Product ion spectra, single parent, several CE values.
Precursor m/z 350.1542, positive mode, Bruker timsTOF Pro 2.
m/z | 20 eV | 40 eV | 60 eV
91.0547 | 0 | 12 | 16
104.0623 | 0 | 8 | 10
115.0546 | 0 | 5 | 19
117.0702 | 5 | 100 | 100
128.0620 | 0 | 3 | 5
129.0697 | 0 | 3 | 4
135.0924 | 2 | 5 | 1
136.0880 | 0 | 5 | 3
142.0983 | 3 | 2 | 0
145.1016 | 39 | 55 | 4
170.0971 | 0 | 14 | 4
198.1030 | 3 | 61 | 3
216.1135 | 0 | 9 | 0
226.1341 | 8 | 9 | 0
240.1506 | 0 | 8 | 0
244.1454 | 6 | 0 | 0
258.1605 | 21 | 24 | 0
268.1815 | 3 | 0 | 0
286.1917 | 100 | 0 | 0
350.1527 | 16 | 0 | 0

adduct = [M+H]+
formula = C17H23N3O3S
smiles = CCCn1c(CO)nnc1S(=O)(=O)Cc1ccc(C2CCC2)cc1
name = {5-[(4-cyclobutylphenyl)methanesulfonyl]-4-propyl-4H-1,2,4-triazol-3-yl}methanol
